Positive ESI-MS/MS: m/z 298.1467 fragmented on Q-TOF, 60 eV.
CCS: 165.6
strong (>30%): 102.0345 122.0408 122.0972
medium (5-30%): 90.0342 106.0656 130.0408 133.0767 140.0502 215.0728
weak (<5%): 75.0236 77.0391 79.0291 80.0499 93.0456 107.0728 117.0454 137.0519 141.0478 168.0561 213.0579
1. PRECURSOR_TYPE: [M+H]+
2. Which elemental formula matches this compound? C16H16FN5
3. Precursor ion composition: C16H17FN5+
4. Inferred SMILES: CC1CCN(c2ccc3nnc(-c4ccccc4F)n3n2)C1
